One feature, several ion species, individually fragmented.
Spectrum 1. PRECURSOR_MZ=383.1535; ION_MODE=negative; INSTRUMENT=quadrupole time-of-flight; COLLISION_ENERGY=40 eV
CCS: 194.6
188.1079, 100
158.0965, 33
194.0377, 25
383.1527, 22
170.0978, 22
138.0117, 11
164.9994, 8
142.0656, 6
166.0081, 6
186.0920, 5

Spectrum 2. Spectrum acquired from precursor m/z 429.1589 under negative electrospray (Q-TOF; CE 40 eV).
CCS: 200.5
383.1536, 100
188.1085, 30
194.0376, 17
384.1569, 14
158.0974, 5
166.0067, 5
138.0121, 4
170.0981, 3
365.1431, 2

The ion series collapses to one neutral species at 384.1608 from 383.1535 as [M-H]-, 384.1607 from 429.1589 as [M+HCOO]-.
formula	C22H25ClN2O2
fragments	from the [M-H]- precursor, 194.0377 C10H9ClNO-, 188.1079 C12H14NO-, 170.0978 C12H12N-, 158.0965 C11H12N-, 138.0117 C7H5ClN-
smiles	Clc1ccc(CNC(=O)C(C)N2CC3(CCOCC3)c3ccccc32)cc1
